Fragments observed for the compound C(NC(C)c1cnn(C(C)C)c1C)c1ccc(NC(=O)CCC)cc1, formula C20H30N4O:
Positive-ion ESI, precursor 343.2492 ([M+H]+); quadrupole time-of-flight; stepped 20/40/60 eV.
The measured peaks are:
mz = [343.2499, 283.1920, 231.1612, 176.1076, 151.1235, 109.0764, 106.0655, 83.0606]
rel_int = [100, 5, 5, 6, 15, 76, 44, 16]
label = ["C20H31N4O+", "C17H23N4+", "C13H19N4+", "C11H14NO+", "C9H15N2+", "C6H9N2+", "C7H8N+", "C4H7N2+"]
Ion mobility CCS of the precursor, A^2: 179.7
